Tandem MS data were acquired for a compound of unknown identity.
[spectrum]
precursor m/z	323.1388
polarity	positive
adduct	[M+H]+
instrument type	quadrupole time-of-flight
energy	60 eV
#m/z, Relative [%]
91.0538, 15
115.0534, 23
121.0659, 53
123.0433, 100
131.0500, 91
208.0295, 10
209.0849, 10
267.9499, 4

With [M+H]+ as the ion type, we get M = 323.1388 - 1.0073 = 322.1315.
Elemental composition C16H19FN2O4 (-4.2 ppm, RDBE 8), picked from 49 formulas within 10 ppm.
Can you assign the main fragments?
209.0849 C11H12FNO2+, loss of C5H8NO2
123.0433 C7H7O2+, loss of C9H13FN2O2
115.0534 C9H7+, loss of C7H13FN2O4
91.0538 C7H7+, loss of C9H13FN2O4; benzyl/tropylium
Compound: NC(=O)C1CC(F)CN1C(=O)CCc1ccc2c(c1)OCCO2; Formula: C16H19FN2O4
